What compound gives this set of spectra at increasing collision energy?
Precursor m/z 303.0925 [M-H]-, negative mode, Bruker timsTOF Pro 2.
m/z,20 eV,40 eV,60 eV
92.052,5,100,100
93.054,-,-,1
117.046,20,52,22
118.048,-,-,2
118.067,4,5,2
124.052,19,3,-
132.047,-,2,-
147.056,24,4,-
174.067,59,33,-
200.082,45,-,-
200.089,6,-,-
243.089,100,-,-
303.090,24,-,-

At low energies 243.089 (C12H11N4O2-) dominates the spectrum; 92.052 (C6H6N-) does so at high energies.
Fragments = 243.089 C12H11N4O2-; 200.082 C11H10N3O-; 174.067 C9H8N3O-; 147.056 C8H7N2O-; 124.052 C5H6N3O-; 117.046 C7H5N2-; 92.052 C6H6N-
Formula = C14H16N4O2S
Smiles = O=C(C1=NN(c2ccccc2)C(=O)CN1)N1CCSCC1
